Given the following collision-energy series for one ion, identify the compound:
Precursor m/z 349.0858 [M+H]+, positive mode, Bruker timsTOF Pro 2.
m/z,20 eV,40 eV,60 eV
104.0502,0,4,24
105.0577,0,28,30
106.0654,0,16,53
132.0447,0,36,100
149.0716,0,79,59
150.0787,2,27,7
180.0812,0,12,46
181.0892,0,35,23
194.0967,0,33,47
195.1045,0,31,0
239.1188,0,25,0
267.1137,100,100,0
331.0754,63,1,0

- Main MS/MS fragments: 331.0754 C16H15N2O4S+, 149.0716 C8H9N2O+, 132.0447 C8H6NO+, 106.0654 C7H8N+, 105.0577 C7H7N+, 104.0502 C7H6N+
- Neutral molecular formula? C16H16N2O5S
- What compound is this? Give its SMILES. Cc1cc(S(=O)(=O)N(C)c2ccc(C(N)=O)cc2)ccc1C(=O)O
